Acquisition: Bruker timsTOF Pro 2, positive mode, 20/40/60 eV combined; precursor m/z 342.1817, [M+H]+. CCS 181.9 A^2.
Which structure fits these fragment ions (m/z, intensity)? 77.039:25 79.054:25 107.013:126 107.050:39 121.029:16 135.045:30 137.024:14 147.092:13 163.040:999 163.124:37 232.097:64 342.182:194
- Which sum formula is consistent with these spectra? C19H23N3O3
- Molecular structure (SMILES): Cc1nn(C)c(C)c1C1CCCN1C(=O)c1cccc2c1OCCO2
- Name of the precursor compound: 4-[1-(2,3-dihydro-1,4-benzodioxine-5-carbonyl)pyrrolidin-2-yl]-1,3,5-trimethyl-1H-pyrazole
